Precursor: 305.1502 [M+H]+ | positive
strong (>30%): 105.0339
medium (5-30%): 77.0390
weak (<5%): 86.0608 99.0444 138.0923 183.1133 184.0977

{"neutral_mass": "304.1423", "formula": "C16H20N2O4", "precursor_ion": "C16H21N2O4+", "fragments": "105.0339 C7H5O+; 77.0390 C6H5+", "smiles": "O=C(CCCNC(=O)c1ccccc1)NC(C(=O)O)C1CC1", "instrument": "Bruker timsTOF Pro 2", "collision_energy": "40 eV", "ccs": "175.9"}
